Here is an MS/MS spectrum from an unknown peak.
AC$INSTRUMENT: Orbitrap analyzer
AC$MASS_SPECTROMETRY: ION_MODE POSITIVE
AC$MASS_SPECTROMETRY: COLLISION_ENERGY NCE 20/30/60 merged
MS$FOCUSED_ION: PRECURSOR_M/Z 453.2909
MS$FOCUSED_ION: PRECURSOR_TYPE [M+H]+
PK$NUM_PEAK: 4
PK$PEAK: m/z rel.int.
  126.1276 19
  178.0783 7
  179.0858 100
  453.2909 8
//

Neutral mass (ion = [M+H]+): 453.2909 - 1.0073 = 452.2836 Da.
Formula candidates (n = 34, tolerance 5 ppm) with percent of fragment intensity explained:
C28H37FN2O2 -0.6 ppm, 100%
C23H38ClFN6 +1.3 ppm, 21%
C29H41O2P -1.8 ppm, 85%
C31H36N2O +1.9 ppm, 100%
C30H41ClO -2.1 ppm, 85%
Parsimony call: C31H36N2O (+1.9 ppm, RDBE 15) beats C28H37FN2O2, which covers the fragments equally but needs more heteroatom kinds.
Product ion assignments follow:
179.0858 C14H11+, loss of C17H26N2O
178.0783 C14H10+, loss of C17H27N2O
126.1276 C8H16N+, loss of C23H21NO
Which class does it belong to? Benzenoids > Fluorenes
These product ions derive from Cc1cc(C)c(NC(=O)N(Cc2ccc3c(c2)Cc2ccccc2-3)C2CCCCCC2)c(C)c1, molecular formula C31H36N2O.
